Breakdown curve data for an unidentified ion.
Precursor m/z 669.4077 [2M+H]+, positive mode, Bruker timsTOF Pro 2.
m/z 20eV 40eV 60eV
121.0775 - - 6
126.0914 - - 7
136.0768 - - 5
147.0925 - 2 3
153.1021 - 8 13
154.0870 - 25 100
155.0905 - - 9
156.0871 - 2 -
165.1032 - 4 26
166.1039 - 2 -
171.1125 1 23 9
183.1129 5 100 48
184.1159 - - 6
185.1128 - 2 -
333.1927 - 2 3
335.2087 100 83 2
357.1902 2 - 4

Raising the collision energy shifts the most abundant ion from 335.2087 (C17H27N4O3+) to 154.0870 (C8H12NO2+).
Fragments: 335.2087 C17H27N4O3+; 183.1129 C9H15N2O2+; 171.1125 C8H15N2O2+; 165.1032 C9H13N2O+; 154.0870 C8H12NO2+; 153.1021 C8H13N2O+
Formula: C17H26N4O3
Smiles: O=C(NCC1CCCOC1c1cn[nH]c1)N1CCC2CCC(O)C21
